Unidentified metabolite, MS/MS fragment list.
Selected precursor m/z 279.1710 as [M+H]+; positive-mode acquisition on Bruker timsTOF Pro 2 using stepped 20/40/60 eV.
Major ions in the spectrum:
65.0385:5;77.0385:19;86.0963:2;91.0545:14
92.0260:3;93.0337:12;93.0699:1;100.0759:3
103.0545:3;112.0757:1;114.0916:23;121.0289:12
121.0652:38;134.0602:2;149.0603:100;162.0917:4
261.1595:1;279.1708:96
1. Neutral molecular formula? C15H22N2O3
2. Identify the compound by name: 3-ethoxy-N-[(4-methylmorpholin-2-yl)methyl]benzamide
3. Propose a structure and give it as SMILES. CCOc1cccc(C(=O)NCC2CN(C)CCO2)c1
